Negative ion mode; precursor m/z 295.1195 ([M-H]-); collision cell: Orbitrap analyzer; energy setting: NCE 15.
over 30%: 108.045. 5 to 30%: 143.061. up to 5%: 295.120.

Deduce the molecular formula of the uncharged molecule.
C16H16N4O2
Which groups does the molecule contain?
amide; benzene ring; imidazole
Elucidated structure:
CC(NC(=O)c1cc(C2CC2)on1)c1nc2ccccc2[nH]1
